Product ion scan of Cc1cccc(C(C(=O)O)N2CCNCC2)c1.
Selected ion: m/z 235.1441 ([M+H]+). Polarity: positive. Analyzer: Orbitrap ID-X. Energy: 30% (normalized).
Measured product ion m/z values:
# +++ (> 30 %)
189.1388, 149.0598, 121.0648, 87.0916, 85.0760
# ++ (5–30 %)
235.1443, 93.0698, 86.0838
